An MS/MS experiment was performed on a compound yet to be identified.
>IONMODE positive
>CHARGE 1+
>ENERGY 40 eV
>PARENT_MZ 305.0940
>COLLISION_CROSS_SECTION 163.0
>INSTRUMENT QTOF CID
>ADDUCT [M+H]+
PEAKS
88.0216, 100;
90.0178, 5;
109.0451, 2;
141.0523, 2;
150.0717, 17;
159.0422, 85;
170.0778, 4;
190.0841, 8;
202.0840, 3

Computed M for [M+H]+: 305.0940 - 1.0073 = 304.0867
formula_candidates=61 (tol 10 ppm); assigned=C13H15F3N2OS; error=+3.3 ppm; rdbe=6
Major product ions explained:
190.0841 C9H11F3N+, loss of C4H5NOS
170.0778 C9H10F2N+, loss of C4H6FNOS
159.0422 C8H6F3+, loss of C5H10N2OS
150.0717 C9H9FN+, loss of C4H7F2NOS
88.0216 C3H6NS+, loss of C10H10F3NO
Give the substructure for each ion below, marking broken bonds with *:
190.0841 *N(C)Cc1ccccc1C(F)(F)F
159.0422 *Cc1ccccc1C(F)(F)F
88.0216 *C1CSCN1
The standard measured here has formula C13H15F3N2OS and structure CN(Cc1ccccc1C(F)(F)F)C(=O)C1CSCN1.
